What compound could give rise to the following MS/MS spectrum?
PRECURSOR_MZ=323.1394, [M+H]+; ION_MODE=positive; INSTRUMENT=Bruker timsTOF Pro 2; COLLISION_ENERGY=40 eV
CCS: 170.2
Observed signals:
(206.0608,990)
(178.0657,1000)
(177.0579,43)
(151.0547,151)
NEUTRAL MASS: 322.1317
PRECURSOR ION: C19H19N2O3+
FRAGMENTS: 206.0608 C14H8NO+, 178.0657 C13H8N+, 151.0547 C12H7+
FORMULA: C19H18N2O3
RDBE: 12
GROUPS: amide, nitrile, benzene ring
SMILES: C(NC(=O)c1ccccc1-c1ccccc1C#N)C1COCCO1
